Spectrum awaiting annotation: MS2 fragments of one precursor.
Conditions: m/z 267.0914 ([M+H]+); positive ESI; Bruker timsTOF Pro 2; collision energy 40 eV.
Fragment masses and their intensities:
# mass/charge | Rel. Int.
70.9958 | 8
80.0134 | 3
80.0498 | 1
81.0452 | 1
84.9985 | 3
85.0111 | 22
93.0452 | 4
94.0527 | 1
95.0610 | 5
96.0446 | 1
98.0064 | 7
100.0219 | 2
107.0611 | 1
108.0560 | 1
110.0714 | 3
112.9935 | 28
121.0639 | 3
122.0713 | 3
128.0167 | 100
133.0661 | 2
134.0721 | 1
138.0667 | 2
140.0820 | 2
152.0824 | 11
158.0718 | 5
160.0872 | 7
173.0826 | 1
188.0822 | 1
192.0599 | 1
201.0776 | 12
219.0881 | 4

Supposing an [M+H]+ ion, M works out to 267.0914 - 1.0073 = 266.0841 Da.
Elemental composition C11H14N4O2S (+1.4 ppm, RDBE 7), picked from 24 formulas within 10 ppm.
Top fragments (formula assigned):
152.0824 C7H10N3O+, loss of C4H5NOS
128.0167 C5H6NOS+, loss of C6H9N3O
98.0064 C4H4NS+, loss of C7H11N3O2
95.0610 C5H7N2+, loss of C6H8N2O2S
93.0452 C5H5N2+, loss of C6H10N2O2S
84.9985 C3H3NS+, loss of C8H12N3O2
Here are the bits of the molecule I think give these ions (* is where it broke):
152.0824 *CN(C)c1nccc(CO)n1
128.0167 *Cc1cc(OC)ns1
98.0064 *Cc1cc(*)ns1
95.0610 *Cc1ccnc(*)n1
All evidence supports C11H14N4O2S with the connectivity COc1cc(CN(C)c2nccc(CO)n2)sn1.
